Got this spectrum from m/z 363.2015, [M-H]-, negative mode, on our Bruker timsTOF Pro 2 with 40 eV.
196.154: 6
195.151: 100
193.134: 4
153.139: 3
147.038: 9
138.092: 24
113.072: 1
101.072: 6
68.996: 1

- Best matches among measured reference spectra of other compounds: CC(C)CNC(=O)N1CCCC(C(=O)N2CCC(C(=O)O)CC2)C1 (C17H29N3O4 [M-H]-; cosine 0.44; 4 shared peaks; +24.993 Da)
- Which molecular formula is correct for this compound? C16H27F3N4O2
- Molecular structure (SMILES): CC(=O)N1CCN(C(=O)NC(CCN)C(F)(F)F)CC12CCCCC2
